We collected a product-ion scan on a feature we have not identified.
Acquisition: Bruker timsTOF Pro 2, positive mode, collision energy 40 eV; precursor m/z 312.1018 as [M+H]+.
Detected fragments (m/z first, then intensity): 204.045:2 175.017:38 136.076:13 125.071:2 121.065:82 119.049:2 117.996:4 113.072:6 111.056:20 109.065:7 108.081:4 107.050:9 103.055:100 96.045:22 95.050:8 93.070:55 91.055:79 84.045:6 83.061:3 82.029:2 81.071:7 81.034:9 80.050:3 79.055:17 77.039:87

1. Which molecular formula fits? C13H17N3O4S
2. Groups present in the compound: sulfonamide; pyrrolidine; furan
3. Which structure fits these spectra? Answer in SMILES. Cc1cc(CNS(=O)(=O)N2CCCC2c2ccco2)on1
